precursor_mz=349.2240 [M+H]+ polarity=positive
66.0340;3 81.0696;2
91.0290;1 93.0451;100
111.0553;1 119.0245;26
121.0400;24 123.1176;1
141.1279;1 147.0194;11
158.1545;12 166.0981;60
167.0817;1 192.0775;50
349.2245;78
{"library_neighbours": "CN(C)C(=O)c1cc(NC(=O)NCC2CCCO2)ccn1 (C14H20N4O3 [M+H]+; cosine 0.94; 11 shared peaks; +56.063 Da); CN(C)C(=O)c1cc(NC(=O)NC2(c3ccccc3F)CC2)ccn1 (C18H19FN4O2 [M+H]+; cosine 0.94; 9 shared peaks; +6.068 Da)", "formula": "C18H28N4O3", "fragments": "192.0775 C9H10N3O2+, 166.0981 C8H12N3O+, 158.1545 C9H20NO+, 147.0194 C7H3N2O2+, 121.0400 C6H5N2O+, 119.0245 C6H3N2O+, 93.0451 C5H5N2+", "rdbe": "7", "groups": "amide, urea, pyridine", "smiles": "CC(C)C1OCCCC1CNC(=O)Nc1ccnc(C(=O)N(C)C)c1", "instrument": "Bruker timsTOF Pro 2", "collision_energy": "stepped 20/40/60 eV", "ccs": "190.4"}
